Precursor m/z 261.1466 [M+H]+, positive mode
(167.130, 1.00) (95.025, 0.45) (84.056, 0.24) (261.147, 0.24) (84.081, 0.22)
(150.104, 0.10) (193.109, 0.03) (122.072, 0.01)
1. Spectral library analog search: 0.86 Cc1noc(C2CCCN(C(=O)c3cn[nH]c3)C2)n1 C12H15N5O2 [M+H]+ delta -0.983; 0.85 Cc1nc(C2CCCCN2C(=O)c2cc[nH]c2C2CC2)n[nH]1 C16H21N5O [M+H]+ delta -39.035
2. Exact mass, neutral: 260.1386
3. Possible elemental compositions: C9H17FN6O2 (-1.5 ppm), C12H16N6O (+2.9 ppm), C6H18F2N6O3 (-5.8 ppm), C14H22F2S (-6.6 ppm), C11H20N2O5 (+8.1 ppm); 13 CHNOPSFCl formulas within 10 ppm
4. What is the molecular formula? C12H16N6O
5. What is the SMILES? Cc1nc(C2CCCCN2C(=O)c2cn[nH]c2)n[nH]1
6. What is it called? 2-(5-methyl-1H-1,2,4-triazol-3-yl)-1-(1H-pyrazole-4-carbonyl)piperidine
7. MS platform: Bruker timsTOF Pro 2
8. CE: stepped 20/40/60 eV
9. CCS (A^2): 159.7
